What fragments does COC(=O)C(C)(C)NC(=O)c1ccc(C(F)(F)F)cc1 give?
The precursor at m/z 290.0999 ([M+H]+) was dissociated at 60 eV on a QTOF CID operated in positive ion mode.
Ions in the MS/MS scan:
<pre>
[173.027, 0.124]
[145.027, 1.000]
[125.020, 0.048]
[95.029, 0.105]
</pre>
Ion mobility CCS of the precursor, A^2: 160.7
